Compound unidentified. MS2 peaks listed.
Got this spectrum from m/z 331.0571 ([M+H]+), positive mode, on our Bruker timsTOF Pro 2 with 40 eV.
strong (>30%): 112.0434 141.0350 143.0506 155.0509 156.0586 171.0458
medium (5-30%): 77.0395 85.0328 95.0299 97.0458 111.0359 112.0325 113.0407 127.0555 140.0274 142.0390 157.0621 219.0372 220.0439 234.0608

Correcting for [M+H]+, the parent compound comes out at 331.0571 - 1.0073 = 330.0498 Da.
Elemental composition C13H12F2N2O4S (+3.8 ppm, RDBE 8), picked from 108 formulas within 10 ppm.
Explaining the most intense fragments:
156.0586 C8H9FO2+, loss of C5H4FN2O2S
143.0506 C7H8FO2+, loss of C6H5FN2O2S
141.0350 C7H6FO2+, loss of C6H7FN2O2S
127.0555 C7H8FO+, loss of C6H5FN2O3S
Confirmed: COc1cc(F)c(S(=O)(=O)Nc2ccc(F)cn2)cc1OC (C13H12F2N2O4S).
